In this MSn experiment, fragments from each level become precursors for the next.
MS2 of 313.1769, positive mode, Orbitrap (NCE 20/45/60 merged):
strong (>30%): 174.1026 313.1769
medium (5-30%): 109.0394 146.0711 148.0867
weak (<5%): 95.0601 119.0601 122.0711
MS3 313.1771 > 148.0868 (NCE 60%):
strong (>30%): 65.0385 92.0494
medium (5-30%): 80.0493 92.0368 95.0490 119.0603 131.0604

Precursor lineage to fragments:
C16H21N6O+ -(C8H11N3O)-> C8H10N3+
Adduct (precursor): [M+H]+. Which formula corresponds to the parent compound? C16H20N6O. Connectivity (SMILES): CN(C(=O)c1ccnn1C)C1CN(c2cc3c(nn2)CCC3)C1.
